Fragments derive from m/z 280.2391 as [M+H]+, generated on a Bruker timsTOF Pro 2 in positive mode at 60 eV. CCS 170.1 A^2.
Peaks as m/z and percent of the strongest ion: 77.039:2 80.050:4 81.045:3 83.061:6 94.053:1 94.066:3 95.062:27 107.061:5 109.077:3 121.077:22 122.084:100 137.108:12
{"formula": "C16H29N3O", "smiles": "CC(C)C1OCCC1CNCc1c[nH]nc1C(C)(C)C"}
